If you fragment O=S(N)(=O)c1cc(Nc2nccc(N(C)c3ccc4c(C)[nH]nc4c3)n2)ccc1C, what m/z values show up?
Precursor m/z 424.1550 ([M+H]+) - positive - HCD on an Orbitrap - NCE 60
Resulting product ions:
Strong (over 30%): 184.087 [C11H10N3+], 196.087 [C12H10N3+], 300.137, 302.141, 327.137 [C19H15N6+], 328.144 [C19H16N6+], 343.168 [C20H19N6+]
Medium (5 to 30%): 155.060, 172.087, 182.072 [C11H8N3+], 186.103 [C11H12N3+], 197.095, 287.117, 288.125, 299.130, 315.161
